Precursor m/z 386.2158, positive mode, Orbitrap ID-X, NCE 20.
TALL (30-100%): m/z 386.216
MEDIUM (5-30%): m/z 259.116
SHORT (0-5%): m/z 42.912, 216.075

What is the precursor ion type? [M+H]+. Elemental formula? C18H26F3N5O. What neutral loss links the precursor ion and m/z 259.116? C7H13NO. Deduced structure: FC(F)(F)c1cc(NC2CCN(CC(=O)N3CCCCCC3)CC2)ncn1.
